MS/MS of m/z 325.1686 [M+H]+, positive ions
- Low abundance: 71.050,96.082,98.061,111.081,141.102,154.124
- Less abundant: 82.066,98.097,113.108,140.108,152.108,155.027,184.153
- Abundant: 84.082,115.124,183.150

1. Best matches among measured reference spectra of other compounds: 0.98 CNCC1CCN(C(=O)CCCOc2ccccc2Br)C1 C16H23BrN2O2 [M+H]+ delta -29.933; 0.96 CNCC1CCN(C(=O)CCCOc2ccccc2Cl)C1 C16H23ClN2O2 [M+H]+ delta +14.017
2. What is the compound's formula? C17H25ClN2O2
3. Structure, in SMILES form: CNCC1CCN(C(=O)CCCOc2ccc(Cl)c(C)c2)C1
4. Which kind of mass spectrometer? Bruker timsTOF Pro 2
5. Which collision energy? 40 eV
6. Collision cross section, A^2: 171.6
